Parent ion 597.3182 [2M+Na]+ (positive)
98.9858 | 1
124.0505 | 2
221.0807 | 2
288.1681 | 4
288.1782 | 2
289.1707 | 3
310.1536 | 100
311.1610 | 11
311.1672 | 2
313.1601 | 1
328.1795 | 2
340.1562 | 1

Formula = C16H21N3O2
Fragments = 310.1536 C16H21N3NaO2+
Smiles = Cn1c(=O)[nH]c2ccc(NC(=O)CCC3CCCC3)cc21
Name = 3-cyclopentyl-N-(3-methyl-2-oxo-2,3-dihydro-1H-1,3-benzodiazol-5-yl)propanamide
Instrument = Bruker timsTOF Pro 2
Collision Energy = 20 eV
Ccs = 258.1
